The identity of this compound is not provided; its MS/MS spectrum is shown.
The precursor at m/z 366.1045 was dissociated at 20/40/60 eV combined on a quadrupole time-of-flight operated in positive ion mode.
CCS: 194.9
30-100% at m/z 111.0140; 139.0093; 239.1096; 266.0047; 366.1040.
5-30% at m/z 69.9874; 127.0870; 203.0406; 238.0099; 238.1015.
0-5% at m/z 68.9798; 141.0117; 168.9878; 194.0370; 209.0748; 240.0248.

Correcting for [M+H]+, the parent compound comes out at 366.1045 - 1.0073 = 365.0972 Da.
Considering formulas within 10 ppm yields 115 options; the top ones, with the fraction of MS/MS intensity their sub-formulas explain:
C12H17F2N5O4S +0.8 ppm, 99%
C9H22Cl2FN7OS +1.3 ppm, 98%
C8H22ClFN7O2PS +1.7 ppm, 99%
C17H20ClN3O2S +2.0 ppm, 99%
C16H20N3O3PS +2.5 ppm, 99%
C17H20ClN3O2S or C12H17F2N5O4S? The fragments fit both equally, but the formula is C17H20ClN3O2S (+2.0 ppm, RDBE 9).
Main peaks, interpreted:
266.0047 C12H9ClNO2S+, loss of C5H12N2
238.1015 C11H16N3OS+, loss of C6H5ClO
238.0099 C11H9ClNOS+, loss of C6H12N2O
209.0748 C10H13N2OS+, loss of C7H8ClNO
141.0117 C5H5N2OS+, loss of C12H16ClNO
127.0870 C6H11N2O+, loss of C11H10ClNOS
111.0140 C5H5NS+, loss of C12H16ClN2O2
Proposed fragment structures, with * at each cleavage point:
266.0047 *C(=O)c1sc(COc2ccc(Cl)cc2)nc1C
238.1015 *Cc1nc(C)c(C(=O)N2CCC(CN)C2)s1
238.0099 *c1sc(COc2ccc(Cl)cc2)nc1C
127.0870 *C(=O)N1CCC(CN)C1
Conclusion: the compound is Cc1nc(COc2ccc(Cl)cc2)sc1C(=O)N1CCC(CN)C1, formula C17H20ClN3O2S.
Mirror-image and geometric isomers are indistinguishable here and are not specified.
